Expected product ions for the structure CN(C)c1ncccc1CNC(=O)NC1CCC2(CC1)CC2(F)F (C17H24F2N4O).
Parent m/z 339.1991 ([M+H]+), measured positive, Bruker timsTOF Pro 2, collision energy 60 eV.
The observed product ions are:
strong (>30%): 92.0500 [C6H6N+] 135.0922 [C8H11N2+]
medium (5-30%): 123.0923 108.0686 [C6H8N2+] 94.0659 121.0762 [C7H9N2+] 119.0607 [C7H7N2+] 80.0502
weak (<5%): 108.0812 [C7H10N+] 118.0656 [C8H8N+] 79.0422 120.0684 [C7H8N2+]
